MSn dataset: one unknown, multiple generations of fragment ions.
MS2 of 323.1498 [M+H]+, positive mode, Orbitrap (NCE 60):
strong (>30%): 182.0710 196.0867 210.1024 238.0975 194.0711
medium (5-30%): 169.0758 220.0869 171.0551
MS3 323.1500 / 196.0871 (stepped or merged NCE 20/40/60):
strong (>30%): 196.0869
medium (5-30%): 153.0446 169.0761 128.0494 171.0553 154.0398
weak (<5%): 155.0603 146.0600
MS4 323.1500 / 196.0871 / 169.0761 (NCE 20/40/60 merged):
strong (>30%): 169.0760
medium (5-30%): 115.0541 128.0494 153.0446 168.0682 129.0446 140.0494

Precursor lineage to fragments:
C18H19N4O2+, minus C6H9NO2 gives C12H10N3+, minus CHN gives C11H9N2+
{"formula": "C18H18N4O2", "smiles": "N#Cc1cc2ccccc2nc1N1CCOC(C(=O)NC2CC2)C1"}
